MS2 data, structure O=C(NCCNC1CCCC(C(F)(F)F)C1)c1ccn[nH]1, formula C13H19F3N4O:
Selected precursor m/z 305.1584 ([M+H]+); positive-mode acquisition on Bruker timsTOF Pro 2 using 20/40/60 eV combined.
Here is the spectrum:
dominant [> 30 %]: 138.067,305.159,94.041,95.026
minor [≤ 5 %]: 288.132
CCS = 169.0
